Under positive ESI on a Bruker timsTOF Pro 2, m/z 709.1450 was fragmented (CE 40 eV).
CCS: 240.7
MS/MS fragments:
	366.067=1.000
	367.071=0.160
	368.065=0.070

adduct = [2M+Na]+
formula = C19H15ClFNO2
